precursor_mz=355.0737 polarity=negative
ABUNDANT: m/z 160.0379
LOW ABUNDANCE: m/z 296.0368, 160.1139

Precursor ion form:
[M-H]-
Formulas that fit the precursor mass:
C16H15F3N2O2S (+1.0 ppm), C8H18Cl2N10S (-1.1 ppm), C13H19F2O7P (-7.5 ppm); 132 CHNOPSFCl formulas within 10 ppm
Chemical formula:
C16H15F3N2O2S
Deduce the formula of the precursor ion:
C16H14F3N2O2S-
Q: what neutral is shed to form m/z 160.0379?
C9H9NO2S
Annotation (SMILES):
CC(=O)NC(CC(=O)Nc1cccc(C(F)(F)F)c1)c1cccs1
MS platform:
Bruker timsTOF Pro 2
Which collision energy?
40 eV
Collision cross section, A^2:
178.8
